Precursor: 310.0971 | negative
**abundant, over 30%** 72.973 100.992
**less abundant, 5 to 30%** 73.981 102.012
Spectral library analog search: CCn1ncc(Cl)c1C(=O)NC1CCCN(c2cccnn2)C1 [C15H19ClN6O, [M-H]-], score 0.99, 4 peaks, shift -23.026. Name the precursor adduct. [M-H]-. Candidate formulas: C15H13F4N3 (-0.6 ppm), C7H17F4N5O2S (+1.5 ppm), C14H18ClN3O3 (+2.3 ppm); 40 CHNOPSFCl formulas within 10 ppm. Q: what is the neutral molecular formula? C14H18ClN3O3. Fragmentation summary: 100.992 C3H2ClN2-. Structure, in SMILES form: CCn1ncc(Cl)c1C(=O)N1CC(C(=O)O)C(C2CC2)C1. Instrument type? Bruker timsTOF Pro 2. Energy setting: 60 eV. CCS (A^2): 171.8.
